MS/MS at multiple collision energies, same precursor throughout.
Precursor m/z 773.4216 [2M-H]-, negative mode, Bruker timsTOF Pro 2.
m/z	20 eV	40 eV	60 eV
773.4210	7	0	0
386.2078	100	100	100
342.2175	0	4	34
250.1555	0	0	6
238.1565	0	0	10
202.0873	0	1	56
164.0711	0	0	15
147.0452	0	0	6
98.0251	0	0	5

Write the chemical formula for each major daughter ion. 386.2078 C21H28N3O4-, 342.2175 C20H28N3O2-, 238.1565 C12H20N3O2-, 202.0873 C12H12NO2-, 164.0711 C9H10NO2-
Molecular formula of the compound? C21H29N3O4
Report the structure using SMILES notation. CCN1CCCC1CN1CC(C(=O)NC(Cc2ccccc2)C(=O)O)CC1=O
Which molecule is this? (2S)-2-({1-[(1-ethylpyrrolidin-2-yl)methyl]-5-oxopyrrolidin-3-yl}formamido)-3-phenylpropanoic acid
